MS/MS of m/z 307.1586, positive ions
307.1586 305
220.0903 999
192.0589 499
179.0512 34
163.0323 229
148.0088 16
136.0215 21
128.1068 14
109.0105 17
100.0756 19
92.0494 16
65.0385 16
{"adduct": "[M+H]+", "candidate_formulas": "C15H22N4OS (-0.4 ppm), C17H23ClN2O (+4.7 ppm), C8H19FN10S (+4.7 ppm); 13 CHNOPSFCl formulas within 5 ppm", "formula": "C15H22N4OS", "fragments": "220.0903 C11H14N3S+; 192.0589 C9H10N3S+; 163.0323 C8H7N2S+", "smiles": "Cc1sc2ncnc(NCCCN3CCOCC3)c2c1C", "instrument": "Orbitrap ID-X, MSn scans merged into one pseudo-MS2", "collision_energy": "merged NCE 20/30/40/60"}
